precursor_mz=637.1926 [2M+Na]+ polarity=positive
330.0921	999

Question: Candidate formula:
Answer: C16H15F2NO3
Question: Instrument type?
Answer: Bruker timsTOF Pro 2
Question: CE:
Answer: 20 eV
Question: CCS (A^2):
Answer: 242.3
